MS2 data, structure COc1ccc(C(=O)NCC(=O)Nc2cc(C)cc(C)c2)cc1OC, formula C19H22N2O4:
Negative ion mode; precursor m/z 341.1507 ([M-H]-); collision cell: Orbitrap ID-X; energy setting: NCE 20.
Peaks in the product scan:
#mz  Height  label
341.1500  1.00  C19H21N2O4-
220.0607  0.51  C11H10NO4-
205.0372  0.18  C10H7NO4-
120.0813  0.15  C8H10N-
